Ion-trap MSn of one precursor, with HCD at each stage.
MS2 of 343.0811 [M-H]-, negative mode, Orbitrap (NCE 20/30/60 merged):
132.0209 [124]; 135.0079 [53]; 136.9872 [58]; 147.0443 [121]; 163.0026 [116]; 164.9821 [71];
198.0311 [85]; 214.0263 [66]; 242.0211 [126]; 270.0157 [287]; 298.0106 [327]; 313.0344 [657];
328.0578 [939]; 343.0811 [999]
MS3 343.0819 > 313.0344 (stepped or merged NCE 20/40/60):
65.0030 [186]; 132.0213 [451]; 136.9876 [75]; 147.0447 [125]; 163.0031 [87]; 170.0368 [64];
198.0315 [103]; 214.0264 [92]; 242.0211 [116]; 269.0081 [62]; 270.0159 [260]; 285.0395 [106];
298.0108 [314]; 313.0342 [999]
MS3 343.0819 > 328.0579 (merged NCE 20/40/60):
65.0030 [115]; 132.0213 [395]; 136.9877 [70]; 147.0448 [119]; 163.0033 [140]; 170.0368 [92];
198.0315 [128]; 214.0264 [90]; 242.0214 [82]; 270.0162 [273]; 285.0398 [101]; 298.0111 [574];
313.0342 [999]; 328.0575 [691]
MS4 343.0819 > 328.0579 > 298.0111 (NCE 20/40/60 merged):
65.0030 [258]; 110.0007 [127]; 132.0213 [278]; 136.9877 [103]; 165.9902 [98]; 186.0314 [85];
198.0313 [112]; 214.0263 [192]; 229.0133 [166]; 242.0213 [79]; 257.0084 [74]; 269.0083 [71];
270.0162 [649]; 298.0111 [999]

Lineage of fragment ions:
C18H15O7- -(C2H6)-> C16H9O7-
C18H15O7- -(CH3)-> C17H12O7- -(C2H6)-> C15H6O7-
Formula	C18H16O7
Smiles	COc1ccc(-c2cc(=O)c3c(O)c(OC)c(O)cc3o2)cc1OC
Name	Eupatilin
Reported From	Chrysanthemum indicum, Artemisia argyi, Centaurea cuneifolia, among others
